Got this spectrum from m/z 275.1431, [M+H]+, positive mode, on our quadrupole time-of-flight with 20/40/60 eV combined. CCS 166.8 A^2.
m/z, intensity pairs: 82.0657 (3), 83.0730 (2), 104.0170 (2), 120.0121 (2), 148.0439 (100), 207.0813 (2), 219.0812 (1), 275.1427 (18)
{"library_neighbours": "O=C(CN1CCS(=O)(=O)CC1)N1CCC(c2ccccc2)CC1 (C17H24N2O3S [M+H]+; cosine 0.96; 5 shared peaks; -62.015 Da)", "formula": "C12H22N2O3S", "fragments": "148.0439 C5H10NO2S+", "rdbe": "3", "groups": "amide; sulfone; tertiary amine", "smiles": "CN(C(=O)CN1CCS(=O)(=O)CC1)C1CC1(C)C"}
